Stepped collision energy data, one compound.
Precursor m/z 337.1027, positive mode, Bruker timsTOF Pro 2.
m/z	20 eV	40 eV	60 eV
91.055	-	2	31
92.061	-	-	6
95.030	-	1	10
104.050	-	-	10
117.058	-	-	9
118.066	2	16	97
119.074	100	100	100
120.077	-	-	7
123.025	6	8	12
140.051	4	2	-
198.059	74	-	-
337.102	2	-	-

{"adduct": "[M+H]+", "fragments": "123.025 C7H4FO+", "formula": "C16H17FN2O3S", "smiles": "CC(NC(=O)c1ccc(F)cc1)c1ccccc1NS(C)(=O)=O"}
